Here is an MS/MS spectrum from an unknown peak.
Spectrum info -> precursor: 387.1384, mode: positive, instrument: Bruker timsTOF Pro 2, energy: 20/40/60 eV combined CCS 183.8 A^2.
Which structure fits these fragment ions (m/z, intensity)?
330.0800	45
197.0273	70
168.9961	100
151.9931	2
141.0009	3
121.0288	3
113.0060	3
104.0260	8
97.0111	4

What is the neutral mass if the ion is [M+H]+? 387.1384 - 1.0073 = 386.1311 Da.
Elemental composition C20H22N2O4S (+2.8 ppm, RDBE 11), picked from 138 formulas within 10 ppm.
Fragment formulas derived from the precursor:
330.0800 C17H16NO4S+, loss of C3H7N
197.0273 C9H9O3S+, loss of C11H14N2O
168.9961 C7H5O3S+, loss of C13H18N2O
104.0260 C7H4O+, loss of C13H19N2O3S
97.0111 C5H5S+, loss of C15H18N2O4
Confirmed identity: N-cyclopropyl-3-[2-(ethanesulfonyl)benzamido]-4-methylbenzamide, C20H22N2O4S, CCS(=O)(=O)c1ccccc1C(=O)Nc1cc(C(=O)NC2CC2)ccc1C
